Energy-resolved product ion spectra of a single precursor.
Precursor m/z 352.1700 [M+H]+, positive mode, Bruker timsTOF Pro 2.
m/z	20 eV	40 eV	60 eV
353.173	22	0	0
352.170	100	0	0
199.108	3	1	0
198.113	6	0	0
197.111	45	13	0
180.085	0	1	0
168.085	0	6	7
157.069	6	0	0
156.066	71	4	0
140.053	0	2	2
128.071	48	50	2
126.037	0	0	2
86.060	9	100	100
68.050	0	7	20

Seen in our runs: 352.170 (C17H26N3O3S+) tops the low-energy scan, 86.060 (C4H8NO+) tops the high-energy scan.
Question: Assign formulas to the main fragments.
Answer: 197.111 C10H17N2S+; 156.066 C7H10NO3+; 128.071 C6H10NO2+; 86.060 C4H8NO+; 68.050 C4H6N+
Question: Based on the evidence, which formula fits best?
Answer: C17H25N3O3S
Question: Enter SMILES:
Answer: CCc1csc(C2CCCN(C(=O)C3CC(O)CN3C(C)=O)C2)n1
Question: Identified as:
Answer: 1-[(2R,4S)-2-[3-(4-ethyl-1,3-thiazol-2-yl)piperidine-1-carbonyl]-4-hydroxypyrrolidin-1-yl]ethan-1-one
